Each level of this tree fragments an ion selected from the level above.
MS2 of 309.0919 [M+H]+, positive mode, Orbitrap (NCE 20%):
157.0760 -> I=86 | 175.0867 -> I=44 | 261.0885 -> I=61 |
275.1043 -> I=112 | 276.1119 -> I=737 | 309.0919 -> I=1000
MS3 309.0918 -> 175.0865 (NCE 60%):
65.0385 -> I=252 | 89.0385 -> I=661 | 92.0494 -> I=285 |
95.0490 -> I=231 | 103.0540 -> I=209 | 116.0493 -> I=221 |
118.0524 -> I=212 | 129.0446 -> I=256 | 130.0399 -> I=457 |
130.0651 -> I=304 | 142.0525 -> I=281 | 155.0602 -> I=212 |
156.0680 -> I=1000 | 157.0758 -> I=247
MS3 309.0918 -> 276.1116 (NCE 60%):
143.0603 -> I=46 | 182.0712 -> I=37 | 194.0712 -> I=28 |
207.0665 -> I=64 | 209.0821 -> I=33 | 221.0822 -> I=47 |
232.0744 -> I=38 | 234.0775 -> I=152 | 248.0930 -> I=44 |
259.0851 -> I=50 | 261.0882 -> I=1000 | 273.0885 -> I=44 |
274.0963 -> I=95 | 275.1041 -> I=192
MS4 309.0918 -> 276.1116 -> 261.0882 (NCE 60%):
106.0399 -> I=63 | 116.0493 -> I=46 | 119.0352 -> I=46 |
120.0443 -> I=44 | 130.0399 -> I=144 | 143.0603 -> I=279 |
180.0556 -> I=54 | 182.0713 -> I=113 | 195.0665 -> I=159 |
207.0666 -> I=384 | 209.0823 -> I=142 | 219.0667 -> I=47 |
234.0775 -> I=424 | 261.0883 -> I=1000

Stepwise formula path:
C15H13N6S+ -(HS)-> C15H12N6+ -(CH3)-> C14H9N6+
So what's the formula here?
C15H12N6S
Which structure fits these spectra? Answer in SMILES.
Cc1nc2ccccc2nc1CSc1ncnc2nc[nH]c12
